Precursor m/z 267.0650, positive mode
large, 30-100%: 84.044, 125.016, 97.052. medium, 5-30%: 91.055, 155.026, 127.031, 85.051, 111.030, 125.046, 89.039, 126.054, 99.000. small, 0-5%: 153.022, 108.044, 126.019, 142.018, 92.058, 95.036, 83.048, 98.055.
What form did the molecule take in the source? [M+H]+. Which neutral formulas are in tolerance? C8H11F5O4 (-0.1 ppm), C11H11ClN4O2 (+2.5 ppm), C10H11N4O3P (+3.2 ppm), C9H7F5N4 (-5.1 ppm), C10H12F2O6 (-9.3 ppm); 37 CHNOPSFCl formulas within 10 ppm. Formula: C11H11ClN4O2. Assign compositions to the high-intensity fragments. 155.026 C8H8ClO+; 127.031 C7H8Cl+; 125.046 C4H5N4O+; 125.016 C7H6Cl+; 111.030 C3H3N4O+; 97.052 C3H5N4+; 91.055 C7H7+; 85.051 C2H5N4+. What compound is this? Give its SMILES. Cc1cc(OCC(=O)Nc2nnc[nH]2)ccc1Cl. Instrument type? Bruker timsTOF Pro 2. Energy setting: 40 eV. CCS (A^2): 168.7.
